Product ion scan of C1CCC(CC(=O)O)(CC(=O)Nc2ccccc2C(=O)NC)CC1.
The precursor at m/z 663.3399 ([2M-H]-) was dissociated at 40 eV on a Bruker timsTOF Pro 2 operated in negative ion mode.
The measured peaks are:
tall [>30%]:
331.165
medium [5-30%]:
149.072	313.156
CCS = 254.7
